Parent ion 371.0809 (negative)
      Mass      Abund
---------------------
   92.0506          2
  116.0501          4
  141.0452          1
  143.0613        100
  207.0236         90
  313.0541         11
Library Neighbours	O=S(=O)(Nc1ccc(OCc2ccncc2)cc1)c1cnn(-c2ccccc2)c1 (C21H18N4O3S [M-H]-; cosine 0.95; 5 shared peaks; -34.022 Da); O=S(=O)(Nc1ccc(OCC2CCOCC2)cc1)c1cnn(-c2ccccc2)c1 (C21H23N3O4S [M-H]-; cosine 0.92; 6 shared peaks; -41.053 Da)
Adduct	[M-H]-
Formula	C17H16N4O4S
Fragments	207.0236 C9H7N2O2S-, 143.0613 C9H7N2-
Rdbe	12
Groups	amide, aniline nitrogen, sulfonamide, benzene ring, pyrazole
Name	2-[4-(1-phenyl-1H-pyrazole-4-sulfonamido)phenoxy]acetamide
Smiles	NC(=O)COc1ccc(NS(=O)(=O)c2cnn(-c3ccccc3)c2)cc1
Instrument	Bruker timsTOF Pro 2
Collision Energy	40 eV
Ccs	191.8
